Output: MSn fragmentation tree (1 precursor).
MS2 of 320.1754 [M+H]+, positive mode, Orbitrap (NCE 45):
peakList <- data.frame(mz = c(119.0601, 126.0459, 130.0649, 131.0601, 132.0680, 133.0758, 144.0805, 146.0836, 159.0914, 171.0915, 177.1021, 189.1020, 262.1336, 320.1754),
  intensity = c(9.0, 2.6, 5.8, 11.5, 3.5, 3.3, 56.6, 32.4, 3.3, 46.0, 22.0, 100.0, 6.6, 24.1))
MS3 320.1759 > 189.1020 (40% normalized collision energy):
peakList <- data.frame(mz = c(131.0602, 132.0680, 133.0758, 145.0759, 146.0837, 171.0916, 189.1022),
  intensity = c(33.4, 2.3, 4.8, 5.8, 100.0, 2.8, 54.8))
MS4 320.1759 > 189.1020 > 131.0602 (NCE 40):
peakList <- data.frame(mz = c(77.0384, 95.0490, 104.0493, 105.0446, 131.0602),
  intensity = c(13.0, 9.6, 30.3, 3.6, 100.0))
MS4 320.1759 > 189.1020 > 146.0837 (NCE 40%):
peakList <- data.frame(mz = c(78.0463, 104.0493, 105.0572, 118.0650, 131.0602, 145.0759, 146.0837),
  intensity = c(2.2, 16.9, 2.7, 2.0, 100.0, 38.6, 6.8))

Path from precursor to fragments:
C20H22N3O+ -(C9H9N)-> C11H13N2O+ -(C3H6O)-> C8H7N2+
C20H22N3O+ -(C9H9N)-> C11H13N2O+ -(C2H3O)-> C9H10N2+
Give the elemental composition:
C20H21N3O
Putative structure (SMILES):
c1cccc2c(Cc3nc4ccccc4n3CC(C)O)c(C)[nH]c12
